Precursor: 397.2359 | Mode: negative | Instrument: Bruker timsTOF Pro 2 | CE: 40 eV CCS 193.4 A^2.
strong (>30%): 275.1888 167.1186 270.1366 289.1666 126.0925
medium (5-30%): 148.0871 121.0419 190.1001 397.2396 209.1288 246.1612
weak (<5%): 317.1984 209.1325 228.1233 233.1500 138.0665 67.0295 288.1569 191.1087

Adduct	[M-H]-
Neutral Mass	398.2430
Formula	C21H30N6O2
Fragments	289.1666 C15H21N4O2-, 275.1888 C15H23N4O-, 270.1366 C14H16N5O-, 190.1001 C10H12N3O-, 167.1186 C9H15N2O-, 148.0871 C8H10N3-, 126.0925 C7H12NO-, 121.0419 C6H5N2O-
Smiles	CCCC1(C(=O)NC2CN(C(=O)CCc3cn[nH]c3)CC2c2cncn2C)CC1
